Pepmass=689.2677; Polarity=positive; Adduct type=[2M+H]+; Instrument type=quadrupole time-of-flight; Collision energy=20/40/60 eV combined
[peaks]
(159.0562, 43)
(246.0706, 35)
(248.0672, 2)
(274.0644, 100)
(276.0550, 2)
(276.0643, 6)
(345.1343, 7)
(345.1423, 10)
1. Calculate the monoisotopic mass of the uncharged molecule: 344.1307
2. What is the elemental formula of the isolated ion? C34H41N8O4S2+
3. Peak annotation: 274.0644 C13H12N3O2S+, 246.0706 C12H12N3OS+, 159.0562 C9H7N2O+
4. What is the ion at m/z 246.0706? C12H12N3OS+
5. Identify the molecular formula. C17H20N4O2S
6. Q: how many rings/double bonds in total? 10
7. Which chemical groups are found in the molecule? amide; thioether; pyridine; pyrrolidine; imidazole
8. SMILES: C1CCN(C(=O)C2CSCN2C(=O)c2cn3ccc(C)cc3n2)C1
